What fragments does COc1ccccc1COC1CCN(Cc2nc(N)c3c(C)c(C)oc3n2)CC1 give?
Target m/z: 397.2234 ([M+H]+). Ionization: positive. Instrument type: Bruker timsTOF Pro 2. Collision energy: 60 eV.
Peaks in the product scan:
65.039: 32
77.039: 38
91.055: 1000
93.070: 76
107.061: 44
121.065: 153
134.068: 36
135.056: 135
137.071: 30
147.056: 37
149.071: 203
176.082: 578
Ion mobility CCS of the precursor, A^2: 206.4
